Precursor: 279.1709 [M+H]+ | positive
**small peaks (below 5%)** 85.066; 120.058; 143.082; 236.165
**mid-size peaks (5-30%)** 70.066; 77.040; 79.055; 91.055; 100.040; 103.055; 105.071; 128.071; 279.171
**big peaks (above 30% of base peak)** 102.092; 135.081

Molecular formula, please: C15H22N2O3. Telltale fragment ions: 91.055 = benzyl/tropylium; 77.040 = phenyl; 70.066 = pyrrolinium (proline/pyrrolidine immonium). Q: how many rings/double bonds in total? 6. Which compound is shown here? (3S)-3-methoxy-N-[(3-methoxy-5-methylphenyl)methyl]pyrrolidine-1-carboxamide. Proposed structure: COc1cc(C)cc(CNC(=O)N2CCC(OC)C2)c1. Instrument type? Bruker timsTOF Pro 2. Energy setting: stepped 20/40/60 eV. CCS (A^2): 168.9.
